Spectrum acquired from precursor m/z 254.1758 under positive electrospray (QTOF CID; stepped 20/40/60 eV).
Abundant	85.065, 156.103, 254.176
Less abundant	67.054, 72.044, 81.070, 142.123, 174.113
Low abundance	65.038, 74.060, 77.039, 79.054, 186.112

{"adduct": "[M+H]+", "formula": "C14H23NO3", "smiles": "O=C(C1CCCCO1)N1CCOCC1C1CCC1"}
